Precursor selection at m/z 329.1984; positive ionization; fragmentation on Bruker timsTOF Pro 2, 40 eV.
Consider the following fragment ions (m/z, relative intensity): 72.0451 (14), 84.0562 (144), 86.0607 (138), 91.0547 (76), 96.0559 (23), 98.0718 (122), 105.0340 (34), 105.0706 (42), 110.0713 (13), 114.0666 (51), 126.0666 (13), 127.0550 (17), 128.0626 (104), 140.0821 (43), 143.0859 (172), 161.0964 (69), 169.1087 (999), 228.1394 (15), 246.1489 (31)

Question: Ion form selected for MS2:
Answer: [M+H]+
Question: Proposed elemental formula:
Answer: C18H24N4O2
Question: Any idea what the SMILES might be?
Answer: CC(CCC(=O)N1CCOC(c2nncn2C)C1)c1ccccc1
